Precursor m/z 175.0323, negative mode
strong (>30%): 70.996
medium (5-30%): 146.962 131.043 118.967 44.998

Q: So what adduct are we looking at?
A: [M-H]-
Q: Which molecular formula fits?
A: C6H6F2N2O2
Q: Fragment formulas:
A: 131.043 C5H5F2N2-, 44.998 CHO2-
Q: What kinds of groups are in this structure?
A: carboxylic acid, pyrazole
Q: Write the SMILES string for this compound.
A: Cc1cc(C(=O)O)nn1C(F)F
Q: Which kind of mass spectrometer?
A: Orbitrap ID-X
Q: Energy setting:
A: NCE 20
